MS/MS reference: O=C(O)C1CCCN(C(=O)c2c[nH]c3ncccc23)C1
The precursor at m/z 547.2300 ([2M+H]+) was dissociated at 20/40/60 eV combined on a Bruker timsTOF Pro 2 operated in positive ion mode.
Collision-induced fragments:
84.080:3[C5H10N+] 130.087:15[C6H12NO2+] 145.040:27[C8H5N2O+] 147.056:5[C8H7N2O+] 274.119:100[C14H16N3O3+]
CCS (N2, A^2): 220.7
